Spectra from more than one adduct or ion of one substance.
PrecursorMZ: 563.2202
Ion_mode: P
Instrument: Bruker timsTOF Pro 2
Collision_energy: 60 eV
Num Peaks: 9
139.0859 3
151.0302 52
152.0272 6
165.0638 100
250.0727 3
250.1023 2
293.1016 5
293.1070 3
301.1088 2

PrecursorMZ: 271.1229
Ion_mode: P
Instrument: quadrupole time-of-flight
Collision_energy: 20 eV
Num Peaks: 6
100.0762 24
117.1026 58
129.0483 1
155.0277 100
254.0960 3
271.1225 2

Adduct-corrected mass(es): 270.1155 from 563.2202 as [2M+Na]+; 270.1156 from 271.1229 as [M+H]+.
Question: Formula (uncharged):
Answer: C11H18N4O2S
Question: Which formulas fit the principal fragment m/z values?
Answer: from the [M+H]+ precursor, 254.0960 C11H16N3O2S+, 155.0277 C6H7N2OS+, 117.1026 C5H13N2O+, 100.0762 C5H10NO+
Question: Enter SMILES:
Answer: Cc1nc(NC(=O)NCC(C)(C)C(N)=O)sc1C
